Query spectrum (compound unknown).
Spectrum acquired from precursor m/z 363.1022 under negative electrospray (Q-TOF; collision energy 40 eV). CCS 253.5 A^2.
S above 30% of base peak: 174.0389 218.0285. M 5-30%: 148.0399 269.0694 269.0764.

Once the [M+HCOO]- adduct is accounted for, M = 363.1022 - 44.9982 = 318.1040 Da.
Neutral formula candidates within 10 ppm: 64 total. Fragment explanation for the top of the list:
C14H12F2N6O -0.2 ppm, 100%
C16H18N2O3S +0.6 ppm, 100%
C9H18N8OS2 -1.6 ppm, 100%
Fragments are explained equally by C16H18N2O3S and C14H12F2N6O; identified formula C16H18N2O3S (+0.6 ppm, RDBE 9).
Interpretation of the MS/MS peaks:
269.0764 C15H13N2OS-, loss of C2H6O4
174.0389 C10H8NS-, loss of C7H11NO5
Result: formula C16H18N2O3S, SMILES Cc1nc(-c2ccsc2)ccc1C(=O)N1CC(O)CC1CO
